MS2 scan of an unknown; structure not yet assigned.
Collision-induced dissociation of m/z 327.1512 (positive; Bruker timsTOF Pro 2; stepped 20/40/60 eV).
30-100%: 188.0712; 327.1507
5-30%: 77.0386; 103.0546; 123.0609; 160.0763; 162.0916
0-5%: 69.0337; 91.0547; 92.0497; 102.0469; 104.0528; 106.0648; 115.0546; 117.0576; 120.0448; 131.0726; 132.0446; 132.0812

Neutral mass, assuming [M+H]+: 327.1512 - 1.0073 = 326.1439 Da.
formula_candidates=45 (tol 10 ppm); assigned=C19H19FN2O2; error=+2.7 ppm; rdbe=11
Peak-by-peak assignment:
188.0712 C11H10NO2+, loss of C8H10FN
162.0916 C10H12NO+, loss of C9H8FNO
132.0446 C8H6NO+, loss of C11H14FNO
123.0609 C8H8F+, loss of C11H12N2O2
120.0448 C7H6NO+, loss of C12H14FNO
103.0546 C8H7+, loss of C11H13FN2O2
77.0386 C6H5+, loss of C13H15FN2O2; phenyl
Annotation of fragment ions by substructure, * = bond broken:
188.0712 *C(=O)c1ccc(N2CCCC2=O)cc1
162.0916 *c1ccc(N2CCCC2=O)cc1
132.0446 *CNC(=O)c1ccc(*)cc1
123.0609 *CCc1cccc(F)c1
The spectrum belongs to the C19H19FN2O2 compound c1(N2CCCC2=O)ccc(C(=O)NCCc2cccc(F)c2)cc1.
